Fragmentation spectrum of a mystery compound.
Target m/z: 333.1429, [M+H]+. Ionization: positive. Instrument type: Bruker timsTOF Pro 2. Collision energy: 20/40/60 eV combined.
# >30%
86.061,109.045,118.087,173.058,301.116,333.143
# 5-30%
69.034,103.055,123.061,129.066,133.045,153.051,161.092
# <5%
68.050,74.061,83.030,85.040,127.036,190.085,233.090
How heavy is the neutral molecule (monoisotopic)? 332.1348
Ion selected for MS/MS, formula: C15H20F3N2O3+
Identify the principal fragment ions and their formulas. 301.116 C14H16F3N2O2+, 118.087 C5H12NO2+, 86.061 C4H8NO+
Deduce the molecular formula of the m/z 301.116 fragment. C14H16F3N2O2+
What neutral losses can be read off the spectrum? CH4O (methanol) to 301.116
Top-ranked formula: C15H19F3N2O3
How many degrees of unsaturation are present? 6
Which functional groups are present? methoxy; urea; benzene ring; trifluoromethyl
Identify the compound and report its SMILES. COC1COCC1NC(=O)NC(C)(c1ccccc1)C(F)(F)F
